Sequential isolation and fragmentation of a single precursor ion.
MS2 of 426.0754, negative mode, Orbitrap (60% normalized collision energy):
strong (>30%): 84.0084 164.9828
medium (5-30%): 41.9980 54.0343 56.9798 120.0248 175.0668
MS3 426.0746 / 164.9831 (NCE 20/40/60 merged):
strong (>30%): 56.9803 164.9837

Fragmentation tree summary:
C21H17FN3O2S2-, minus C13H12FN3O2 gives C8H5S2-
ADDUCT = [M-H]-
FORMULA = C21H18FN3O2S2
SMILES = c1ccsc1-c1ccc(C(O)CNC(=O)c2cc(-c3ccc(F)cc3)nn2C)s1
